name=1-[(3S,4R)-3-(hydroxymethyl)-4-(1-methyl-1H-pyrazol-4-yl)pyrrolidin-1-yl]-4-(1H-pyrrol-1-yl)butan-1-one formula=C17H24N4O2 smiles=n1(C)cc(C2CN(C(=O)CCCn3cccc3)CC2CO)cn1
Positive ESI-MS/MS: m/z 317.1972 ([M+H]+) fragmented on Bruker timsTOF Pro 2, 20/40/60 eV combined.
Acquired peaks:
95.060 118
98.060 149
121.076 122
135.092 71
136.076 93
182.129 87
250.156 999
317.198 122
Collision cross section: 176.1
